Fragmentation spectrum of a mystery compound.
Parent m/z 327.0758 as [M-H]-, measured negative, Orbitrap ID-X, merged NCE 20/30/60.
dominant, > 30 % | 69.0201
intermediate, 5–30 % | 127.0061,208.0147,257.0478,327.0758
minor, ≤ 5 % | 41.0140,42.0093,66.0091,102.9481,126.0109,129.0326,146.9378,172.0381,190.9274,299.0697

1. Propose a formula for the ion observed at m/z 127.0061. C5H4ClN2-
2. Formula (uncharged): C15H13ClN6O
3. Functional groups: amide, benzene ring, pyridine, aryl chloride
4. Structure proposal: n1(C(Cc2ccccc2)C(=O)Nc2ccc(Cl)cn2)cnnn1
